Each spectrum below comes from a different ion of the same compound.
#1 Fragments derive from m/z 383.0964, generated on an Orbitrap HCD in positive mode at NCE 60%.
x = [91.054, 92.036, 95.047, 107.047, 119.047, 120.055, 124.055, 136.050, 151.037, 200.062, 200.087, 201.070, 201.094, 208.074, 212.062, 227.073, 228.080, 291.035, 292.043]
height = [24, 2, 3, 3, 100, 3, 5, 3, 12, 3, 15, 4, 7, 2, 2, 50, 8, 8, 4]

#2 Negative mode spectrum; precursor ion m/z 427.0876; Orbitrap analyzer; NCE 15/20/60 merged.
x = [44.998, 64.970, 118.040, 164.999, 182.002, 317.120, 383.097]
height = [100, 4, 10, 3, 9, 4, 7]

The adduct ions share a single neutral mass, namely 382.0891 from 383.0964 as [M+H]+; 382.0894 from 427.0876 as [M+HCOO]-.
1. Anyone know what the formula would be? C19H15FN4O2S
2. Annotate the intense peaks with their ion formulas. from the [M+H]+ precursor, 291.035 C12H8FN4O2S+, 200.087 C13H11FN+, 124.055 C7H7FN+, 119.047 C6H5N3+, 91.054 C7H7+
3. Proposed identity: N-BENZYL-N-(3-FLUOROPHENYL)-[1,2,4]TRIAZOLO[4,3-A]PYRIDINE-6-SULFONAMIDE
4. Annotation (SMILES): O=S(=O)(c1ccc2nncn2c1)N(Cc1ccccc1)c1cccc(F)c1
